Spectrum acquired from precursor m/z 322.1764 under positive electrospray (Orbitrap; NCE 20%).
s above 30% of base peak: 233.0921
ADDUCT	[M+H]+
FORMULA	C16H23N3O4
SMILES	COc1cc(CNC(C)(C)CO)ccc1OCc1nc(C)no1
